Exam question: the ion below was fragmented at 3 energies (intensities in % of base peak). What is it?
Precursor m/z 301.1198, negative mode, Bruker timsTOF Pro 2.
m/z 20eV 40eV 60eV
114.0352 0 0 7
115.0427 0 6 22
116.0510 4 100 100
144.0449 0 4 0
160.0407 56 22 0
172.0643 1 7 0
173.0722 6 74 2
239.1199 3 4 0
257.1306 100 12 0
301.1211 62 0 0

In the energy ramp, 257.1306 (C15H17N2O2-) starts as the base peak and 116.0510 (C8H6N-) ends as it.
Ion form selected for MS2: [M-H]-. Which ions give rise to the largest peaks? 257.1306 C15H17N2O2-; 173.0722 C10H9N2O-; 116.0510 C8H6N-; 115.0427 C8H5N-. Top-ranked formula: C16H18N2O4. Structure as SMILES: O=C(O)CN(C(=O)c1cccc2cc[nH]c12)C1CCOCC1.
